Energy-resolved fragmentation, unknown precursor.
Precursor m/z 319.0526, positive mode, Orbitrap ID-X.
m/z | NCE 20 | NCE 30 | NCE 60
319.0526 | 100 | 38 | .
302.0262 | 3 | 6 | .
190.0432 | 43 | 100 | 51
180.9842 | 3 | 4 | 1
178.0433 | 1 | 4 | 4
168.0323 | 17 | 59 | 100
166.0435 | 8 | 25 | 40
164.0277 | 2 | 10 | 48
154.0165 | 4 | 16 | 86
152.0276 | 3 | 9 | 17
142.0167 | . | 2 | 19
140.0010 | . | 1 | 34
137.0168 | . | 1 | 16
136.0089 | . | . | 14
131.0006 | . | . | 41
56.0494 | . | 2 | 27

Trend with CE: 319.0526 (C13H12ClN6S+) dominant early, 168.0323 (C7H7ClN3+) dominant late.
1. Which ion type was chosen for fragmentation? [M+H]+
2. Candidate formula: C13H11ClN6S
3. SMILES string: Clc1cnc(NC2CN(c3ncnc4ccsc34)C2)nc1
4. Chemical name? 5-chloro-N-(1-{thieno[3,2-d]pyrimidin-4-yl}azetidin-3-yl)pyrimidin-2-amine
